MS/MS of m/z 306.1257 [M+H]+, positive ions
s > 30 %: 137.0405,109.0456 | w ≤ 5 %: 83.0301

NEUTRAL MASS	305.1176
FORMULA	C15H16FN3O3
PRECURSOR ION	C15H17FN3O3+
FRAGMENTS	137.0405 C8H6FO+, 109.0456 C7H6F+
DIAGNOSTIC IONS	109.0456 = fluorobenzyl
GROUPS	amide; benzene ring; piperidine; aryl fluoride
SMILES	Cc1c(F)cccc1C(=O)N1CCC(c2n[nH]c(=O)o2)CC1
INSTRUMENT	Bruker timsTOF Pro 2
COLLISION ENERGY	40 eV
CCS	172.7
